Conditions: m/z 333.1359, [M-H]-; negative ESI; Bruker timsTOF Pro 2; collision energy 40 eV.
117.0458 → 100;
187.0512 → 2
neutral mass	334.1430
formula	C19H18N4O2
smiles	O=C(CCn1cnc2ccccc21)Nc1ccc2c(c1)CCC(=O)N2
